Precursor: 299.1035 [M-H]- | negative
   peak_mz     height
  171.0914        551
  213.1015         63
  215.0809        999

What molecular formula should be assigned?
C16H16N2O4
Which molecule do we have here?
N'-[(1E)-1-(4-hydroxy-6-methyl-2-oxo-2H-pyran-3-yl)ethylidene]-3-methylbenzohydrazide
Q: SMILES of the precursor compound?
CC(=NNC(=O)c1cccc(C)c1)c1c(O)cc(C)oc1=O
Which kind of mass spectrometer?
Orbitrap ID-X
Energy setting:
NCE 30%
